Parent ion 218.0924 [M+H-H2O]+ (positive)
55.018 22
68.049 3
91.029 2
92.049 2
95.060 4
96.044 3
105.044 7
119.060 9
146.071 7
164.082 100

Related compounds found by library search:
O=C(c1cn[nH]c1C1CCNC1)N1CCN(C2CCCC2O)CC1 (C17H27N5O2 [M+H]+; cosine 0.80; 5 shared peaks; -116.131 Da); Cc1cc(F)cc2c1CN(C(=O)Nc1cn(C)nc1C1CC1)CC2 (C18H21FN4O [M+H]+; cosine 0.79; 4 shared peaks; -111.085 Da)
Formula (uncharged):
C11H13N3O3
Which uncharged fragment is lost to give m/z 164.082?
C3H2O
Present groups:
carboxylic acid, pyridine, pyrazole
Molecular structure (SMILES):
Cc1cc(=O)n(CCC(=O)O)c2nn(C)cc12
Instrument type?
Orbitrap ID-X
Collision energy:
NCE 60%
